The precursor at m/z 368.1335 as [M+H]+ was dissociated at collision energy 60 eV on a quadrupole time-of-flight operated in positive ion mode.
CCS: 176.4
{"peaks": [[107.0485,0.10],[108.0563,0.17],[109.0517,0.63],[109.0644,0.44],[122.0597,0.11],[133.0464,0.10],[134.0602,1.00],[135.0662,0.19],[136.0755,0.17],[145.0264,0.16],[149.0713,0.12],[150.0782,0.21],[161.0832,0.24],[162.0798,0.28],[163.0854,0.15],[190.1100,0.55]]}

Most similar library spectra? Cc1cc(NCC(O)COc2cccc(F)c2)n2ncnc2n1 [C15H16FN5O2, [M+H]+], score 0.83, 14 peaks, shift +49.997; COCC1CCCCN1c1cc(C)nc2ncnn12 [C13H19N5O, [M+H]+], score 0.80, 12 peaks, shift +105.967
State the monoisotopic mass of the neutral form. 367.1256
From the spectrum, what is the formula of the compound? C16H16F3N5O2
Candidate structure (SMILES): n12ncnc1nc(C)cc2NCC(O)COc1cccc(C(F)(F)F)c1
